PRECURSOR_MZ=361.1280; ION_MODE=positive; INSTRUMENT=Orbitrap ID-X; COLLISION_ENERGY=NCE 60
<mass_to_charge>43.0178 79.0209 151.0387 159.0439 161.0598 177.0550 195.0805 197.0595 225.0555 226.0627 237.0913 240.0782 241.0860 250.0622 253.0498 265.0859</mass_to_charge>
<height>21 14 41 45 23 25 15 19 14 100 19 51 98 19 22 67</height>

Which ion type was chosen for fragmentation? [M+H]+
So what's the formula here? C19H20O7
Peak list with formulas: 265.0859 C17H13O3+, 241.0860 C15H13O3+, 240.0782 C15H12O3+, 226.0627 C14H10O3+, 177.0550 C10H9O3+, 161.0598 C10H9O2+, 159.0439 C10H7O2+, 151.0387 C8H7O3+
Structure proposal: COC(=O)C1C(CC(C)=O)C=CC(O)C12Oc1cc(C)cc(O)c1C2=O
